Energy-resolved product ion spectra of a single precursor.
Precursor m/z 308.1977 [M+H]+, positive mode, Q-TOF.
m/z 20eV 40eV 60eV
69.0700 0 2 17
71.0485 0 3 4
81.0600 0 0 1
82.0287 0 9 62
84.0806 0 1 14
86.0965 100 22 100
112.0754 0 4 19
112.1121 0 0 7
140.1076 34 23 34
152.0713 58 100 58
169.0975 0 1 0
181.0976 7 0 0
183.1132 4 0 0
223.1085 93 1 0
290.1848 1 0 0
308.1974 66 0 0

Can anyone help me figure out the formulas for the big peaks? 223.1085 C11H15N2O3+; 152.0713 C8H10NO2+; 140.1076 C8H14NO+; 112.0754 C6H10NO+; 86.0965 C5H12N+; 84.0806 C5H10N+; 82.0287 C4H4NO+; 69.0700 C5H9+
Empirical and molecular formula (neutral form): C16H25N3O3
Write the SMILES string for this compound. Cc1noc(C(C)C)c1C(=O)NCCC(=O)N1CCCCC1
